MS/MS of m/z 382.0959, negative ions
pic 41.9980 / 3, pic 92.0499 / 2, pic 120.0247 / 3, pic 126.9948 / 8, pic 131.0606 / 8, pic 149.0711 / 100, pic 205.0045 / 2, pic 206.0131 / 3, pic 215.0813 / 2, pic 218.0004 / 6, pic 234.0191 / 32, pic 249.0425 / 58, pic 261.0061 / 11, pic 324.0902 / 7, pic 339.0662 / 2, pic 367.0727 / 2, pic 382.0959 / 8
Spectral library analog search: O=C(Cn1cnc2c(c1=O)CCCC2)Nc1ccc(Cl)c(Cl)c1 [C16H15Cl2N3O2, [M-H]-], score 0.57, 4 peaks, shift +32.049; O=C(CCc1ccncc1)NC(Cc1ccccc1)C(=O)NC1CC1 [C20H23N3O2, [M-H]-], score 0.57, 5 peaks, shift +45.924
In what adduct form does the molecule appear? [M-H]-
Which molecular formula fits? C20H18ClN3O3
Fragment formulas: 261.0061 C12H6ClN2O3-, 249.0425 C12H10ClN2O2-, 149.0711 C8H9N2O-
SMILES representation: COc1ccc(-c2ccc(C=NNC(=O)CNc3ccccc3)o2)cc1Cl
MS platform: Orbitrap ID-X
Collision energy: NCE 30%
